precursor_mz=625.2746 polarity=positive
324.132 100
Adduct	[2M+Na]+
Formula	C16H19N3O3
Fragments	324.132 C16H19N3NaO3+
Rdbe	9
Instrument	Bruker timsTOF Pro 2
Collision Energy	20 eV
Ccs	241.4
